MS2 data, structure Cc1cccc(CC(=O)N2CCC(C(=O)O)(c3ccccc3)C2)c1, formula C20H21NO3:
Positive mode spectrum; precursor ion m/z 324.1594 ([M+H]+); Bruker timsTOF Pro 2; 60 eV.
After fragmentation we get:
mass/charge	77.0398	79.0555	91.0554	103.0552	105.0707	115.0551	117.0709	118.0655	127.0552	128.0629	129.0706	131.0738	144.0818	146.0973
I	19	18	14	19	100	17	36	2	3	11	20	3	6	38
annotation	C6H5+	C6H7+	C7H7+	C8H7+	C8H9+	C9H7+	C9H9+	C8H8N+	C10H7+	C10H8+	C10H9+	C9H9N+	C10H10N+	C10H12N+
